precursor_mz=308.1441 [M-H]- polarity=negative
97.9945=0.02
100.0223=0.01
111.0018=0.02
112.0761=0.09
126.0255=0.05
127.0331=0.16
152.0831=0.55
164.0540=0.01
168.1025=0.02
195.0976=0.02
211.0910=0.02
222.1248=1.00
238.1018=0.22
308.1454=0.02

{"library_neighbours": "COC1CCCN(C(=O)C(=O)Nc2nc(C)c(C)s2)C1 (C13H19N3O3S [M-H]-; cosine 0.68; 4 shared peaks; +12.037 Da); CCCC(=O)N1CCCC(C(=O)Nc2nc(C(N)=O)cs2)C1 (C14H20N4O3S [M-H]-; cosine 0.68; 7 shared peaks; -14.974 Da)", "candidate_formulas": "C15H23N3O2S (+0.9 ppm), C13H25FNO4P (+2.8 ppm), C12H24FN3O3S (-2.8 ppm); 26 CHNOPSFCl formulas within 10 ppm", "formula": "C15H23N3O2S", "smiles": "CCCC(=O)N1CCCC(C(=O)Nc2ncc(CC)s2)C1", "instrument": "Bruker timsTOF Pro 2", "collision_energy": "40 eV", "ccs": "179.6"}
